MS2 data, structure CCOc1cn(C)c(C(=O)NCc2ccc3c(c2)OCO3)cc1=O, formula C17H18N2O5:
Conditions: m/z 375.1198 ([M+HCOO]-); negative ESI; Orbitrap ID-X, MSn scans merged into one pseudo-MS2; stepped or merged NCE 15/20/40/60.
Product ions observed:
[78.035]=16(C5H4N-) [94.030]=8(C5H4NO-) [106.030]=10(C6H4NO-) [109.017]=7 [123.033]=26(C6H5NO2-) [124.040]=11(C6H6NO2-) [152.072]=100(C8H10NO2-) [329.114]=46(C17H17N2O5-)
